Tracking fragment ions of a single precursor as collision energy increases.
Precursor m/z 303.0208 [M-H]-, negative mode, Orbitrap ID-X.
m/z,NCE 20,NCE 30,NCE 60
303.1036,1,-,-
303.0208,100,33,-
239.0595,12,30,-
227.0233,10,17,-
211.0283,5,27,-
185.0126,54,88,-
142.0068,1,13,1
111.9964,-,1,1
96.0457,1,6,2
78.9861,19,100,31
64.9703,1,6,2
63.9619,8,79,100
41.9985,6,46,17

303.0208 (C11H12ClN2O4S-) is most intense at low collision energy but is overtaken by 63.9619 (O2S-) at high collision energy.
{"formula": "C11H13ClN2O4S", "name": "5-chloro-N-(1,1-dioxo-1lambda6-thiolan-3-yl)-6-methoxypyridine-3-carboxamide", "smiles": "COc1ncc(C(=O)NC2CCS(=O)(=O)C2)cc1Cl"}
